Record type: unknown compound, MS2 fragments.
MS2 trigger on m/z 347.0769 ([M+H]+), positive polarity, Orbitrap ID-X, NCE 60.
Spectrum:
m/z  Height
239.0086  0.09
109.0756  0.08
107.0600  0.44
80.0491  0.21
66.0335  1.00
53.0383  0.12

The [M+H]+ assignment implies a neutral mass of 347.0769 - 1.0073 = 346.0696 Da.
Exam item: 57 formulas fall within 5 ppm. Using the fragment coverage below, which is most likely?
C10H14N6O6S +0.2 ppm, 100%
C13H11ClN8O2 +0.8 ppm, 100%
C16H12F2N4OS -1.1 ppm, 100%
C18H10N4O4 -1.7 ppm, 100%
C16H12F2N4OS and C18H10N4O4 explain the fragments about equally well. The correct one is C16H12F2N4OS (-1.1 ppm, RDBE 12).
Main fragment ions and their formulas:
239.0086 C10H5F2N2OS+, loss of C6H8N2
109.0756 C6H9N2+, loss of C10H4F2N2OS
107.0600 C6H7N2+, loss of C10H6F2N2OS
Cleavage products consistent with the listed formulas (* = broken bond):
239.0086 *C(=O)Nc1nc(-c2ccc(F)cc2F)cs1
109.0756 *c1ncnc(C)c1C
107.0600 *c1ncnc(C)c1C
It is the C16H12F2N4OS compound drawn as Cc1ncnc(C(=O)Nc2nc(-c3ccc(F)cc3F)cs2)c1C.
